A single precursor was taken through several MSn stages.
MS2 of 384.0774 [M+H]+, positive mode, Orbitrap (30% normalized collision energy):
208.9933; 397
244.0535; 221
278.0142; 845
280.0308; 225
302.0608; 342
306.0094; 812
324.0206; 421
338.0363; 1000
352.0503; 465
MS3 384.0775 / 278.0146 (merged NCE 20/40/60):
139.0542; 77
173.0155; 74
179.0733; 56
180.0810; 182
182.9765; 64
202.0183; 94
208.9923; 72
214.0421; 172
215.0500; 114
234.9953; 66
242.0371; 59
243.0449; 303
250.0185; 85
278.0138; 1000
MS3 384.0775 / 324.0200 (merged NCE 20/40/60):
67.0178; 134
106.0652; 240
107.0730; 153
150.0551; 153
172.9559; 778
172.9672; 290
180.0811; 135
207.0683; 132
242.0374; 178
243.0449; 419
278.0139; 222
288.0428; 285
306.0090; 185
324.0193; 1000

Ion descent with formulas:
C18H20Cl2NO4+, minus C4H10O3 gives C14H10Cl2NO+
C18H20Cl2NO4+, minus C3H8O gives C15H12Cl2NO3+
Q: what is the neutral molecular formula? C18H19Cl2NO4
Class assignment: Pyridines and derivatives / Hydropyridines
What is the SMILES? CCOC(=O)C1=C(C)NC(C)=C(C(=O)OC)C1c1cccc(Cl)c1Cl
Which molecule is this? felodipine
